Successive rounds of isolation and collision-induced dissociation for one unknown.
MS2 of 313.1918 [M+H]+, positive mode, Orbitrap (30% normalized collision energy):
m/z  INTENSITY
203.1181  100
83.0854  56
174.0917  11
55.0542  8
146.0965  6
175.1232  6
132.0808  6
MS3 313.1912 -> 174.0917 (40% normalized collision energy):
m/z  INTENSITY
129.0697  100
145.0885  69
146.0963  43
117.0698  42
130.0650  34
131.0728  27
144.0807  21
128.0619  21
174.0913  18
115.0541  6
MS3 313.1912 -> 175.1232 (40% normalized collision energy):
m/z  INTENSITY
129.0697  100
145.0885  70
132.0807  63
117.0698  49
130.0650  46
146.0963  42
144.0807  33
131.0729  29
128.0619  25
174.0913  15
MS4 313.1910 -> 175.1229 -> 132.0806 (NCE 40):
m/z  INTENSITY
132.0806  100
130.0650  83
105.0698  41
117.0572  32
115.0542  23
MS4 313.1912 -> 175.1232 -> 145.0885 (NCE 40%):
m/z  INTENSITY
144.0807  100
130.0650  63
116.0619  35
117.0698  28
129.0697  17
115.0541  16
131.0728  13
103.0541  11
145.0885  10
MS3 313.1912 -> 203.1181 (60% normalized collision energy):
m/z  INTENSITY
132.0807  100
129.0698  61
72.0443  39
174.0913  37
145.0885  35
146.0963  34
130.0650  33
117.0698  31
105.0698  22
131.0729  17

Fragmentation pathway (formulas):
C19H25N2O2+ -(C8H13NO)-> C11H12NO+
C19H25N2O2+ -(C8H10O2)-> C11H15N2+ -(C2H5N)-> C9H10N+
C19H25N2O2+ -(C8H10O2)-> C11H15N2+ -(CH4N)-> C10H11N+
C19H25N2O2+ -(C7H10O)-> C12H15N2O+
1. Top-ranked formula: C19H24N2O2
2. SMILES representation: c1cccc2c1CCN1C(=O)CN(C(=O)C3CCCCC3)CC21
3. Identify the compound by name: Praziquantel
